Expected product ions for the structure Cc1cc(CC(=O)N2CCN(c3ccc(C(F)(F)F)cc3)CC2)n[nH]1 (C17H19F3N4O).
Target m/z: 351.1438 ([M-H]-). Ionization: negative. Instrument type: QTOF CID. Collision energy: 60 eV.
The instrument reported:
{m/z 93.0461 intensiteit 1000; m/z 95.0616 intensiteit 251; m/z 121.0404 intensiteit 542; m/z 145.0268 intensiteit 55; m/z 160.0378 intensiteit 106; m/z 166.0475 intensiteit 21; m/z 167.0533 intensiteit 38; m/z 219.0743 intensiteit 105}
CCS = 181.1
